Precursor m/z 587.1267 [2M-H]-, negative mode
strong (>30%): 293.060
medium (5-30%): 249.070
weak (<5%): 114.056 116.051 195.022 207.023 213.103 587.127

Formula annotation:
C13H14N2O4S
Peak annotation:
293.060 C13H13N2O4S-, 207.023 C9H7N2O2S-, 195.022 C8H7N2O2S-
Top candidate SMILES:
O=C(O)C1CCN(S(=O)(=O)c2c[nH]c3ccccc23)C1
MS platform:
Bruker timsTOF Pro 2
Which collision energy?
20/40/60 eV combined
CCS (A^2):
218.7
